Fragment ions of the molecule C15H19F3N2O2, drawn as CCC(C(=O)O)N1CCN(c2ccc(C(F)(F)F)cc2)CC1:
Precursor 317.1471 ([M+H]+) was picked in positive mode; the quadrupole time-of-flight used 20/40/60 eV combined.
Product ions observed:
70.066	2.5% "C4H8N+"
84.081	5.7% "C5H10N+"
98.097	16.1% "C6H12N+"
118.066	8.5%
119.073	6.8% "C8H9N+"
145.027	13.4% "C7H4F3+"
172.037	20.7% "C8H5F3N+"
174.052	2.1% "C8H7F3N+"
188.069	63.0% "C9H9F3N+"
200.069	26.0% "C10H9F3N+"
213.064	2.6% "C10H8F3N2+"
228.087	16.1% "C11H11F3N2+"
230.102	2.4%
231.109	2.3% "C11H14F3N2+"
271.142	74.6% "C14H18F3N2+"
317.148	100.0% "C15H20F3N2O2+"
